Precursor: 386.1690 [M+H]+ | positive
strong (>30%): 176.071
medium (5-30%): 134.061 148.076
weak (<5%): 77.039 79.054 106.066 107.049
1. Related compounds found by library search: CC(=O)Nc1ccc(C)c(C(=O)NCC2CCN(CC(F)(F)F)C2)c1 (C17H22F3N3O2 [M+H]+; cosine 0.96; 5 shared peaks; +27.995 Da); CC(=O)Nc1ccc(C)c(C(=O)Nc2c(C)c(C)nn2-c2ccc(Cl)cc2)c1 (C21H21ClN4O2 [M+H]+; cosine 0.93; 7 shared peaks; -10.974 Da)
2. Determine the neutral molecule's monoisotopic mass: 385.1613
3. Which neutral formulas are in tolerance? C18H22F3N3O3 (+1.0 ppm), C18H28ClN3O2S (+6.9 ppm), C14H29Cl2N5O3 (-7.8 ppm); 86 CHNOPSFCl formulas within 10 ppm
4. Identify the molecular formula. C18H22F3N3O3
5. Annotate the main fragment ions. 148.076 C9H10NO+; 134.061 C8H8NO+; 107.049 C7H7O+; 106.066 C7H8N+
6. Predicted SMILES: C1(CNC(=O)c2ccc(C)c(NC(C)=O)c2)CCN(C(=O)C(F)(F)F)CC1
7. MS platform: Bruker timsTOF Pro 2
8. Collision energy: 40 eV
9. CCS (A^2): 178.1
